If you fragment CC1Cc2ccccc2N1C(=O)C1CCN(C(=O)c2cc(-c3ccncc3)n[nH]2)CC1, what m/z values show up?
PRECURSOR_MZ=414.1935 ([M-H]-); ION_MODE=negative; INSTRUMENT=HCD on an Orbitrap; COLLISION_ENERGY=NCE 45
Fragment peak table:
66.0343	3
116.0499	3
130.0655	2
132.0811	37
144.0560	15
239.0927	4
253.1085	2
281.1033	100
414.1927	16
